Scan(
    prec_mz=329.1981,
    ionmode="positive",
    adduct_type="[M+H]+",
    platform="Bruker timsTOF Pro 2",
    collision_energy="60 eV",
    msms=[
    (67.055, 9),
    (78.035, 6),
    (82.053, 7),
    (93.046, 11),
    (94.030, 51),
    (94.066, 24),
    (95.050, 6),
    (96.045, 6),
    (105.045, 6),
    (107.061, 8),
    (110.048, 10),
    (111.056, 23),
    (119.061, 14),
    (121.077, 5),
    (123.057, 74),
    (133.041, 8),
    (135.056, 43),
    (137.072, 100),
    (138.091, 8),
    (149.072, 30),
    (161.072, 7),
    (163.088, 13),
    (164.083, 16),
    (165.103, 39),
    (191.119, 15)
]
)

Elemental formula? C18H24N4O2. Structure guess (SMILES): CCOc1cccc(N2CCN(C(=O)C3(C#N)CCCC3)CC2)n1. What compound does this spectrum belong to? 1-[4-(6-ethoxypyridin-2-yl)piperazine-1-carbonyl]cyclopentane-1-carbonitrile.
